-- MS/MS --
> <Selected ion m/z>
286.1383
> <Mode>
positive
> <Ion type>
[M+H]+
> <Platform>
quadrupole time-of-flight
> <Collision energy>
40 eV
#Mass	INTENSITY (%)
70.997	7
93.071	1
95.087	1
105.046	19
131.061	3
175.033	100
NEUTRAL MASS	285.1300
FORMULA	C16H19N3S
SMILES	c1ccc(-c2nc(CNC3CC4(CCC4)C3)cs2)nc1
NAME	N-{[2-(pyridin-2-yl)-1,3-thiazol-4-yl]methyl}spiro[3.3]heptan-2-amine
